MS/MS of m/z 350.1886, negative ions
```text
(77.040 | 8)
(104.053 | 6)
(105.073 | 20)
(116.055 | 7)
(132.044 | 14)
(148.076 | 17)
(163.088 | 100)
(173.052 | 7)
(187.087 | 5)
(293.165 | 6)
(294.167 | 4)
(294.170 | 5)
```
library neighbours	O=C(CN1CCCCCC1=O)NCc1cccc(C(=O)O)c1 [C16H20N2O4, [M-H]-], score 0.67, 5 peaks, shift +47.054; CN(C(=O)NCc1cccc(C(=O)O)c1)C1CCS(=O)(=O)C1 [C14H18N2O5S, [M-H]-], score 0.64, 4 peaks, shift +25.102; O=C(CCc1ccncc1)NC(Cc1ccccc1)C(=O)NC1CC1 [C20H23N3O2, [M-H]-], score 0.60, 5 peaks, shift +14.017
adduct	[M-H]-
neutral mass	351.1947
formula	C21H25N3O2
rdbe	11
smiles	CNC(=O)C(NC(=O)CN1CCC(c2ccccc2)C1)c1ccccc1
instrument	Bruker timsTOF Pro 2
collision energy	40 eV
ccs	191.3
